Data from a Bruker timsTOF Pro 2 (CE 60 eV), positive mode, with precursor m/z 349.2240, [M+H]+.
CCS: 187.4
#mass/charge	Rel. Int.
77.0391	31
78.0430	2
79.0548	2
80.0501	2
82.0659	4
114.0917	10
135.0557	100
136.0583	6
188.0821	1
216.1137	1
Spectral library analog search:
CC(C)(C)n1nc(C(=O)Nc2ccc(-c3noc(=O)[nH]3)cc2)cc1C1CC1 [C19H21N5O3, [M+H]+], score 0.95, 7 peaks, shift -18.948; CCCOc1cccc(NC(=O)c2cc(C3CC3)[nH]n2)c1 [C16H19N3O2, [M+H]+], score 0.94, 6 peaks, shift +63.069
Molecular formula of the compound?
C18H28N4O3
Which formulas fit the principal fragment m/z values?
135.0557 C7H7N2O+; 114.0917 C6H12NO+; 82.0659 C5H8N+
Assigned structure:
COCC1(C(N)=O)CCCN1C(=O)c1cc(C2CC2)n(C(C)(C)C)n1
Which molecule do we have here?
1-(1-tert-butyl-5-cyclopropyl-1H-pyrazole-3-carbonyl)-2-(methoxymethyl)pyrrolidine-2-carboxamide
